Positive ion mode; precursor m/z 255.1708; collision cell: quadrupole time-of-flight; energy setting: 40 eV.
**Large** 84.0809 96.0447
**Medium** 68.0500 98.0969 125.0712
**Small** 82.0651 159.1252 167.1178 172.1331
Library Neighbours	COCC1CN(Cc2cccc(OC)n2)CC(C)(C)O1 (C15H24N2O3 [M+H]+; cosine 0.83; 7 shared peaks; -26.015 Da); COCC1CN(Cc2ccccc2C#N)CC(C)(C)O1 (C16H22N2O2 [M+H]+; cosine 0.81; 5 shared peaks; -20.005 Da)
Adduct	[M+H]+
Candidate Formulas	C13H22N2O3 (+1.9 ppm), C8H23ClN6O (+5.3 ppm), C13H22F4 (-8.8 ppm); 8 CHNOPSFCl formulas within 10 ppm
Formula	C13H22N2O3
Fragments	125.0712 C6H9N2O+; 98.0969 C6H12N+; 96.0447 C5H6NO+; 84.0809 C5H10N+; 68.0500 C4H6N+
Smiles	COCC1CN(Cc2cc(C)no2)CC(C)(C)O1
